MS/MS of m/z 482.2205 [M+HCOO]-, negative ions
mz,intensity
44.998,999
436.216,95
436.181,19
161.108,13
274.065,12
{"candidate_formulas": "C16H32FN7O4S (+0.6 ppm), C24H28FN5O2 (-0.9 ppm), C23H35NO5S (-3.0 ppm); 49 CHNOPSFCl formulas within 5 ppm", "formula": "C24H28FN5O2", "fragments": "436.216 C24H27FN5O2-", "groups": "amide, benzene ring, pyrazole, pyrimidine, aryl fluoride", "smiles": "c1(-n2nc(C)c(CC(=O)NC3(c4ccc(F)cc4)CCOCC3)c2C)nc(C)cc(C)n1", "instrument": "Orbitrap ID-X, MSn scans merged into one pseudo-MS2", "collision_energy": "stepped or merged NCE 15/20/40/60"}
